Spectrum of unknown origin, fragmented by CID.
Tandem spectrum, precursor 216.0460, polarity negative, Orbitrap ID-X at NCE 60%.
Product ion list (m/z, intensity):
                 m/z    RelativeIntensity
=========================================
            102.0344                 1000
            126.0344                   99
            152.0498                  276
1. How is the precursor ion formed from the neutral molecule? [M-H]-
2. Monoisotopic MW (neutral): 217.0539
3. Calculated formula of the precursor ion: C12H7FNO2-
4. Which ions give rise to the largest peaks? 152.0498 C11H6N-
5. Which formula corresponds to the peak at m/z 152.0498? C11H6N-
6. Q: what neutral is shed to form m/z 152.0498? CHFO2
7. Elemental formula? C12H8FNO2
8. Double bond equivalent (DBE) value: 9
9. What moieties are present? carboxylic acid; benzene ring; pyridine; aryl fluoride
10. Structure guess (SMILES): O=C(O)c1ccc(-c2ccncc2)c(F)c1
